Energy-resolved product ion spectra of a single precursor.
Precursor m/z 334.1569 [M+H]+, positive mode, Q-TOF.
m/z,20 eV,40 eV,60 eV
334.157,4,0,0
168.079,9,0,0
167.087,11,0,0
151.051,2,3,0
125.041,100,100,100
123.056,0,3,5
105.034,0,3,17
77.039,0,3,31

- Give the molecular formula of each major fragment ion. 167.087 C10H12FO+; 125.041 C7H6FO+
- Assigned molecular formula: C17H20FN3O3
- Suggested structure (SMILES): Cc1nc(C(=O)NCc2ccc(OC(C)C)c(F)c2)c(=O)[nH]c1C
